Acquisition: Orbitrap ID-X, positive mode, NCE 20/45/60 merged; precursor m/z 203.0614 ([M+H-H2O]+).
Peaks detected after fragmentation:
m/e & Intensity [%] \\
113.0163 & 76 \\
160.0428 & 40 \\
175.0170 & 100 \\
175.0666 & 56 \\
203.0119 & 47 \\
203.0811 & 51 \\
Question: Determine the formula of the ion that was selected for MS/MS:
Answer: C11H8FN2O+
Question: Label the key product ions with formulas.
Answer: 175.0666 C10H8FN2+; 160.0428 C9H5FN2+
Question: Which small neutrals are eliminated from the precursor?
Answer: CO (carbon monoxide) to 175.0666
Question: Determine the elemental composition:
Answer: C11H9FN2O2
Question: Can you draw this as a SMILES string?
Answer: Cc1nc2cc(F)cc(C(=O)O)c2nc1C
